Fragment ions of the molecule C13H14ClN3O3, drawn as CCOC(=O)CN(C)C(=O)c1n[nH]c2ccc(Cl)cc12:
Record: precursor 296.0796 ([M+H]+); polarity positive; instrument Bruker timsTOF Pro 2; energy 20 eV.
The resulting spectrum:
+++ (over 30%): 118.087 [C5H12NO2+] 179.002 [C8H4ClN2O+] 222.043 [C10H9ClN3O+]. ++ (5 to 30%): 250.038 [C11H9ClN3O2+] 296.081 [C13H15ClN3O3+].
CCS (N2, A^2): 165.6
